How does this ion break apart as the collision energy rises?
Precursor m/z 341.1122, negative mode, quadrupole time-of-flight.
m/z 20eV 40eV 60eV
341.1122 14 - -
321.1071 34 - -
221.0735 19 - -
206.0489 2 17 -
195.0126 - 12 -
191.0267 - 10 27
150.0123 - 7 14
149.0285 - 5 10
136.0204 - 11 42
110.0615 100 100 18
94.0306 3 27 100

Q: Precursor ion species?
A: [M-H]-
Q: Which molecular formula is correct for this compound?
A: C16H17F3N2O3
Q: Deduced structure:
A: COc1ccc(C(NC(=O)N(C)Cc2ccco2)C(F)F)cc1F
